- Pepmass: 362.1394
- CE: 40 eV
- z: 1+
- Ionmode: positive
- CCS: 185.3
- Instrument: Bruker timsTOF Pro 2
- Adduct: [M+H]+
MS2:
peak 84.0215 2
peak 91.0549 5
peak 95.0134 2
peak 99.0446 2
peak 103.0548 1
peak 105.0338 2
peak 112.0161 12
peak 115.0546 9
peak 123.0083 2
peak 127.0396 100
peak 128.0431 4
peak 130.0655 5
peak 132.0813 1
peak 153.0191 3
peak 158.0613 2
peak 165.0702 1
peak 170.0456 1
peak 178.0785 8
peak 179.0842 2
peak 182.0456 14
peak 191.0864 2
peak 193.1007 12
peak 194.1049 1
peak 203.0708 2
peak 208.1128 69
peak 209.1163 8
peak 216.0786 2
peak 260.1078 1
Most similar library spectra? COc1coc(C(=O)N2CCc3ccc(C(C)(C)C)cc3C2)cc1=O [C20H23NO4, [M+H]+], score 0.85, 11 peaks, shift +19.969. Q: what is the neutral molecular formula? C22H19NO4. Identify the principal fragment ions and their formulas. 208.1128 C15H14N+, 193.1007 C15H13+, 182.0456 C8H8NO4+, 127.0396 C6H7O3+, 115.0546 C9H7+. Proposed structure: COc1coc(C(=O)N2CCc3ccccc3C2c2ccccc2)cc1=O.
